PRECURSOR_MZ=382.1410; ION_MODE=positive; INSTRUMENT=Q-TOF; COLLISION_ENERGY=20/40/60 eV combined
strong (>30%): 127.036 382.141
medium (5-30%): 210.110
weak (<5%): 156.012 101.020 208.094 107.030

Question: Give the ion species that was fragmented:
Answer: [M+H]+
Question: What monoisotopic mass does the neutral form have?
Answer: 381.1323
Question: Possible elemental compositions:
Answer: C20H25ClFNOS (+2.1 ppm), C12H24ClN7O3S (-3.3 ppm), C18H21F2N3O2S (+3.9 ppm), C11H25ClFN3O8 (+6.0 ppm); 112 CHNOPSFCl formulas within 10 ppm
Question: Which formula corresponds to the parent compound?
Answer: C18H21F2N3O2S
Question: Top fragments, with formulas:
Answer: 210.110 C12H14F2N+; 156.012 C6H6NO2S+; 127.036 C7H5F2+
Question: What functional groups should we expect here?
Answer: amide, methoxy, tertiary amine, benzene ring, piperidine, thiazole, aryl fluoride
Question: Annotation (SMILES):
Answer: COCc1nc(C(=O)NC2CCN(Cc3ccc(F)c(F)c3)CC2)cs1
Question: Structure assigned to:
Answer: N-{1-[(3,4-difluorophenyl)methyl]piperidin-4-yl}-2-(methoxymethyl)-1,3-thiazole-4-carboxamide
